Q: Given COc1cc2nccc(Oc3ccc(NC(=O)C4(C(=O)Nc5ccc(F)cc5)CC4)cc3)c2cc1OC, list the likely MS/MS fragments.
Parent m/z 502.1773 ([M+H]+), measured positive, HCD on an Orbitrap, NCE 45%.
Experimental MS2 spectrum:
297.123;32 "C17H17N2O3+"
307.108;7 "C18H15N2O3+"
323.102;100 "C18H15N2O4+"
347.138;5 "C21H19N2O3+"
391.128;14 "C22H19N2O5+"
502.177;8 "C28H25FN3O5+"
